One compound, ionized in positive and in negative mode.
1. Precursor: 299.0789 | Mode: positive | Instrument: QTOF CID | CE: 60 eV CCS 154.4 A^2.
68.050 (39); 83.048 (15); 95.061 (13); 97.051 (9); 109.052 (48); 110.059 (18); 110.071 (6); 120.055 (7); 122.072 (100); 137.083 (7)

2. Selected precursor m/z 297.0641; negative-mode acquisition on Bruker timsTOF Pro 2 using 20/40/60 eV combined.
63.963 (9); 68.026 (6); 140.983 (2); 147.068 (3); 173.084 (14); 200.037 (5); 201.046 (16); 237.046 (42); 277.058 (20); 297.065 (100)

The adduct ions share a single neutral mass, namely 298.0716 from 299.0789 as [M+H]+; 298.0714 from 297.0641 as [M-H]-.
1. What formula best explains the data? C9H13F3N4O2S
2. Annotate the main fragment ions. from the [M-H]- precursor, 277.058 C9H11F2N4O2S-; 237.046 C9H9N4O2S-; 201.046 C6H9N4O2S-; 68.026 C2H2N3-; 63.963 O2S-
3. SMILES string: CC(C(F)(F)F)S(=O)(=O)NC1CCCn2ncnc21
